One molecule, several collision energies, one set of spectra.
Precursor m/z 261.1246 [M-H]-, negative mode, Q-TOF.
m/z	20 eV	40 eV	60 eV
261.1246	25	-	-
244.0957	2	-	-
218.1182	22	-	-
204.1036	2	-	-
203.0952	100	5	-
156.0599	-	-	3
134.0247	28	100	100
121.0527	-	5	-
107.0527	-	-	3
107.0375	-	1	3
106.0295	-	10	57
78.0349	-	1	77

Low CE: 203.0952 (C12H13NO2-) most intense. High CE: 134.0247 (C7H4NO2-) most intense.
1. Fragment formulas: 218.1182 C13H16NO2-, 203.0952 C12H13NO2-, 134.0247 C7H4NO2-, 106.0295 C6H4NO-, 78.0349 C5H4N-
2. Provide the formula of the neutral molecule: C14H18N2O3
3. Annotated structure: C1CCCC1C(=O)Nc1ccc(OCC(N)=O)cc1
